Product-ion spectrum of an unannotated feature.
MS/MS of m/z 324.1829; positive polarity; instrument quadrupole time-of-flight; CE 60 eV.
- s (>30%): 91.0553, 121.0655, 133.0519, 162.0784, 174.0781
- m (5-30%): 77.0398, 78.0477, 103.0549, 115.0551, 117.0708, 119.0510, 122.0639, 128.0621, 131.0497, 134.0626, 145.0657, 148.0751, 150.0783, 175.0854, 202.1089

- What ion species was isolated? [M+H]+
- Provide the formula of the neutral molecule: C18H21N5O
- Annotated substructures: methoxy; aniline nitrogen; benzene ring; pyrrolidine; pyrazole; pyrimidine
- Predicted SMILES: COc1ccc(CC2CCCN2c2ncnc3c2cnn3C)cc1
